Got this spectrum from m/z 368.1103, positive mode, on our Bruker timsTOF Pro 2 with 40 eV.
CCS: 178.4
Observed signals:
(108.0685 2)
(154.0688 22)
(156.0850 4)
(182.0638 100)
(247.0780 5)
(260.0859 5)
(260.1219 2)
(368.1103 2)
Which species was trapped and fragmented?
[M+H]+
What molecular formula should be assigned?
C16H21N3O3S2
Translate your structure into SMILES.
CCCCc1nc(C)c(C(=O)Nc2cccc(NS(C)(=O)=O)c2)s1
